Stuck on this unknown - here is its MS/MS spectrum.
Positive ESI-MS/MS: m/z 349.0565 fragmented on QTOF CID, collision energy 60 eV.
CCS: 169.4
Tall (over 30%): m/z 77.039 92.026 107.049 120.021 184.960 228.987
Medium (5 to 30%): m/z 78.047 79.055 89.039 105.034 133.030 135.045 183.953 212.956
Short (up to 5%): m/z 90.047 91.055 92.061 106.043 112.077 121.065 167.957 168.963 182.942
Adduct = [M+H]+
Formula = C13H18BrFN2O3
Name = 1-[(3-bromo-4,5-dimethoxyphenyl)methyl]-3-(3-fluoropropyl)urea
Smiles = Brc1cc(CNC(=O)NCCCF)cc(OC)c1OC
